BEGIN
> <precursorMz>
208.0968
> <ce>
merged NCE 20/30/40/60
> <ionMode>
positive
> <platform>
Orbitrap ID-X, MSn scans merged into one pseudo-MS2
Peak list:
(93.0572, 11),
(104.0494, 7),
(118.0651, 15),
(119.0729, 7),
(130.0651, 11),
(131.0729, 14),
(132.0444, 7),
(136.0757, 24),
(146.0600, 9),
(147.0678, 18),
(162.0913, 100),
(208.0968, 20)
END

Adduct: [M+H]+. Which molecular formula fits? C11H13NO3. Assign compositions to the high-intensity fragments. 162.0913 C10H12NO+, 147.0678 C9H9NO+, 146.0600 C9H8NO+, 136.0757 C8H10NO+, 131.0729 C9H9N+, 130.0651 C9H8N+, 118.0651 C8H8N+, 93.0572 C6H7N+. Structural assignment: COc1ccc2c(c1)NC(C(=O)O)CC2.
